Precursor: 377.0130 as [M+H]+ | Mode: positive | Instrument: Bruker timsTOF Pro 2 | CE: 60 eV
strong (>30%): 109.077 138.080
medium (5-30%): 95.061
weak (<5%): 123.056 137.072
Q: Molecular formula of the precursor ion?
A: C14H15Cl2N2O4S+
Q: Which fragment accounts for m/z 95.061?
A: C5H7N2+
Q: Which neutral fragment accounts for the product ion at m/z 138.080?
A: C7H5Cl2O3S
Q: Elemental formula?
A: C14H14Cl2N2O4S
Q: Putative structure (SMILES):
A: O=c1c(NS(=O)(=O)c2cc(Cl)c(OC)cc2Cl)c(C)ccn1C
Q: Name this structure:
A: 2,5-dichloro-N-(1,4-dimethyl-2-oxo-1,2-dihydropyridin-3-yl)-4-methoxybenzene-1-sulfonamide
